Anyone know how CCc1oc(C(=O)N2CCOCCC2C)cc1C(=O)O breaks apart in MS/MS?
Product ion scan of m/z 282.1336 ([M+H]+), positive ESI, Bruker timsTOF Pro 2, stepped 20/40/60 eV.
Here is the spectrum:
ProductMz | abundance
:-: | :-:
93.034 | 31
149.024 | 28
167.035 | 999
210.076 | 511
228.087 | 147
282.134 | 281
Ion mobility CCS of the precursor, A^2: 165.8
